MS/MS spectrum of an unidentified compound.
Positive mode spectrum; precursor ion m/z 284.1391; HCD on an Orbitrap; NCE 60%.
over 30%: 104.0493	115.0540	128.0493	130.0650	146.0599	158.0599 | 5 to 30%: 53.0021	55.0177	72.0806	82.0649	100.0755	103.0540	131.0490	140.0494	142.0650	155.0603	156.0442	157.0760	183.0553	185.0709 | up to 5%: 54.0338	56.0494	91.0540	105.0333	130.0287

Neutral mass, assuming [M+H]+: 284.1391 - 1.0073 = 283.1318 Da.
Accurate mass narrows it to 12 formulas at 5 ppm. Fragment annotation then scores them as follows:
C16H17N3O2 -0.9 ppm, 100%
C7H19FN7O2P -1.3 ppm, 91%
C11H18ClN7 +2.1 ppm, 71%
C9H14FN9O +4.6 ppm, 100%
Coverage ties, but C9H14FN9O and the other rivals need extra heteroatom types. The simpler C16H17N3O2 is right (-0.9 ppm; RDBE 10).
Consistent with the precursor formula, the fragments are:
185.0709 C11H9N2O+, loss of C5H9NO
183.0553 C11H7N2O+, loss of C5H11NO
140.0494 C10H6N+, loss of C6H12N2O2
100.0755 C5H10NO+, loss of C11H8N2O; methylene-morpholinium
53.0021 C3HO+, loss of C13H17N3O
Structural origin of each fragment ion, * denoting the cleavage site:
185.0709 *C(=O)c1cncnc1-c1ccccc1
183.0553 *C(=O)c1cncnc1-c1ccccc1
100.0755 *N1CCOC(C)C1
It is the C16H17N3O2 compound drawn as CC1CN(C(=O)c2cncnc2-c2ccccc2)CCO1.
Closely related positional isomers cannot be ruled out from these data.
